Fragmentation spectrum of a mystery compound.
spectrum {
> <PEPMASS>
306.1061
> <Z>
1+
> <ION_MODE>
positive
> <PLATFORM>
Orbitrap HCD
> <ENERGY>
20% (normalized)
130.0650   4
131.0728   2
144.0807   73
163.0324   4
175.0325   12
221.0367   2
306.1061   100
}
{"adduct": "[M+H]+", "neutral_mass": "305.0987", "precursor_ion": "C18H16N3S+", "fragments": "175.0325 C9H7N2S+, 144.0807 C10H10N+, 130.0650 C9H8N+", "formula": "C18H15N3S", "rdbe": "13", "groups": "benzene ring, indole", "smiles": "c1ccccc1-c1nnc(Cn2c(C)cc3ccccc32)s1"}
